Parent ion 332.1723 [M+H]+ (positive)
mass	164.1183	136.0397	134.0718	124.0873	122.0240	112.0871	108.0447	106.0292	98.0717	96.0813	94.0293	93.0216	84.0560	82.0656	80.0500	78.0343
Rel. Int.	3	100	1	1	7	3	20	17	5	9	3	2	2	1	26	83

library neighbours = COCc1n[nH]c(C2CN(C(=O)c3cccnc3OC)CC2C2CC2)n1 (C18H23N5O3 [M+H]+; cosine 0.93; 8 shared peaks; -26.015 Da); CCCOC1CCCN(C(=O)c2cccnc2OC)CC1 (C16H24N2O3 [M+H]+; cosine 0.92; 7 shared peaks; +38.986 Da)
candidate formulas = C16H21N5O3 (+1.8 ppm), C16H29NO2S2 (+3.2 ppm), C10H23F2N5O5 (-5.1 ppm), C9H26FN7OS2 (+7.8 ppm), C11H19F2N9O (-9.2 ppm); 36 CHNOPSFCl formulas within 10 ppm
formula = C16H21N5O3
fragments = 136.0397 C7H6NO2+, 122.0240 C6H4NO2+, 108.0447 C6H6NO+, 106.0292 C6H4NO+, 98.0717 C4H8N3+, 96.0813 C6H10N+, 80.0500 C5H6N+, 78.0343 C5H4N+
smiles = COc1ncccc1C(=O)N1CCCC(O)(Cc2nncn2C)C1
instrument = Bruker timsTOF Pro 2
collision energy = 60 eV
ccs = 174.3
